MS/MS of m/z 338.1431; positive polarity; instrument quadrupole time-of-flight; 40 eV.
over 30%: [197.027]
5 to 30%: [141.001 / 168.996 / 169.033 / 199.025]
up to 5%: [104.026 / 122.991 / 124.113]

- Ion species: [M+H]+
- Chemical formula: C17H23NO4S
- Top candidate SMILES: CCS(=O)(=O)c1cccc(C(=O)N2CC(C)OC3(CCC3)C2)c1
